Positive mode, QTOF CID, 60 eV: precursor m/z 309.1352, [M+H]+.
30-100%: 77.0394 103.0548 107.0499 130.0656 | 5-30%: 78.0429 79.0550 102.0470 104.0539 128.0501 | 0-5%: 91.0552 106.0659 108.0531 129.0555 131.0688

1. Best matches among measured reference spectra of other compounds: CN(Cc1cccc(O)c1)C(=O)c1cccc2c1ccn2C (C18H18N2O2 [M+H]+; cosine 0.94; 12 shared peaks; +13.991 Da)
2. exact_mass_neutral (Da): 308.1273
3. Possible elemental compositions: C17H16N4O2 (+1.9 ppm), C13H24O6S (-4.7 ppm), C9H20F4N4OS (-4.8 ppm), C10H21FN6S2 (+8.5 ppm), C14H26ClO3P (-9.4 ppm); 37 CHNOPSFCl formulas within 10 ppm
4. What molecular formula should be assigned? C17H16N4O2
5. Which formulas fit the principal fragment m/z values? 130.0656 C9H8N+; 103.0548 C8H7+; 77.0394 C6H5+
6. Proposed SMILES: c1(CNC(=O)Cc2ccccc2O)cn(-c2ccccc2)nn1
